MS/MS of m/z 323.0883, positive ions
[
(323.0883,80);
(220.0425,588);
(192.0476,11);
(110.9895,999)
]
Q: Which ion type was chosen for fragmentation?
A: [M+H]+
Q: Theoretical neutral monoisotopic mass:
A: 322.0810
Q: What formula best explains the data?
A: C15H18N2O2S2
Q: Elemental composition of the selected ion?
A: C15H19N2O2S2+
Q: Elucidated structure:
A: C(=O)(NCC(c1ccoc1)N1CCSCC1)c1ccsc1
Q: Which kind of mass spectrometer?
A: Orbitrap ID-X
Q: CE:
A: NCE 20/30/60 merged
